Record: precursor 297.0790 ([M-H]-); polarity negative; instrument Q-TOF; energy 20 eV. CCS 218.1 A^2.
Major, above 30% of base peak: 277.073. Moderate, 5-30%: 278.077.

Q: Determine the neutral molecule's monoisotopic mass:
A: 298.0866
Q: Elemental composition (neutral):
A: C15H11FN4O2
Q: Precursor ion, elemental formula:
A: C15H10FN4O2-
Q: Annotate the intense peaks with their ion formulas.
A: 277.073 C15H9N4O2-
Q: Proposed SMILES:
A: O=C(c1ccnc2[nH]c(O)nc12)N1CCc2cccc(F)c21
